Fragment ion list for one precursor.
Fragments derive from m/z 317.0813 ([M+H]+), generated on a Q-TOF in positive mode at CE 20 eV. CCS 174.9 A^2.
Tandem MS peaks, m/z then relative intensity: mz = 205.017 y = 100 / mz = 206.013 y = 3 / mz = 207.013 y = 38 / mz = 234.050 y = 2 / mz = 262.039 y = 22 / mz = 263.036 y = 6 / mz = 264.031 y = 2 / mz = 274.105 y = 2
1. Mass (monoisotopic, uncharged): 316.0727
2. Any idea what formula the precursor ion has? C15H14ClN4O2+
3. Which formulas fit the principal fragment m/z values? 262.039 C12H9ClN3O2+; 205.017 C10H6ClN2O+
4. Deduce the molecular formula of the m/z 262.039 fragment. C12H9ClN3O2+
5. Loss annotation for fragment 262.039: C3H5N
6. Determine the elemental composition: C15H13ClN4O2
7. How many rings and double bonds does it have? 11
8. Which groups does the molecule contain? amide, benzene ring, pyrazole, aryl chloride, alkyne
9. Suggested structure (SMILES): C#CCNC(=O)CNC(=O)c1c[nH]nc1-c1cccc(Cl)c1
